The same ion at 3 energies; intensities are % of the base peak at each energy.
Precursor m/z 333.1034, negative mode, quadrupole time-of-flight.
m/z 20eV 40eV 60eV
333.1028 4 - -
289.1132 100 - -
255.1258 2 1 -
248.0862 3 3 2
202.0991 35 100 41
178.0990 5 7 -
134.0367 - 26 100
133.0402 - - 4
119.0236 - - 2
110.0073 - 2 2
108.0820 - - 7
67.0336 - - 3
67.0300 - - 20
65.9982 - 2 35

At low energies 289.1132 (C14H17N4OS-) dominates the spectrum; 134.0367 (C6H4N3O-) does so at high energies.
What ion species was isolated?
[M-H]-
Major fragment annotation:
289.1132 C14H17N4OS-; 134.0367 C6H4N3O-; 67.0300 C3H3N2-
Assigned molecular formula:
C15H18N4O3S
Q: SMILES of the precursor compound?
c1(C(=O)NCCc2nc(C(=O)O)cs2)ccnn1C1CCCC1
